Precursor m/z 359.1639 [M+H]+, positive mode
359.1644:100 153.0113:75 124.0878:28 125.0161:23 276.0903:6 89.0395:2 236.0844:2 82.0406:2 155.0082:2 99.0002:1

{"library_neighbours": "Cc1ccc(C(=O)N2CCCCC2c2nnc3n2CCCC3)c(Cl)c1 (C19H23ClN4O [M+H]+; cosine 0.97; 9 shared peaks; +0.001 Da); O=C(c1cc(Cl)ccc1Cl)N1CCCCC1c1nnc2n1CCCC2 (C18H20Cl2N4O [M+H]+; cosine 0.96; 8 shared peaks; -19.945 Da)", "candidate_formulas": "C22H24F2S (-0.2 ppm), C19H23ClN4O (+1.6 ppm), C9H21ClF2N10O (+2.7 ppm); 74 CHNOPSFCl formulas within 10 ppm", "formula": "C19H23ClN4O", "fragments": "153.0113 C8H6ClO+; 125.0161 C7H6Cl+; 124.0878 C6H10N3+", "diagnostic_ions": "125.0161 = chlorobenzyl", "rdbe": "10", "groups": "amide, benzene ring, piperidine, aryl chloride", "smiles": "Cc1cc(Cl)ccc1C(=O)N1CCCCC1c1nnc2n1CCCC2", "instrument": "Bruker timsTOF Pro 2", "collision_energy": "20/40/60 eV combined", "ccs": "188.5"}
